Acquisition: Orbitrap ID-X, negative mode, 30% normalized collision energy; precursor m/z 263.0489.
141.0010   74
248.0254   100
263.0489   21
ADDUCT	[M-H]-
FORMULA	C12H12N2O3S
RDBE	8
GROUPS	methoxy; sulfonamide; benzene ring; pyridine
SMILES	COc1ccc(NS(=O)(=O)c2ccccc2)cn1
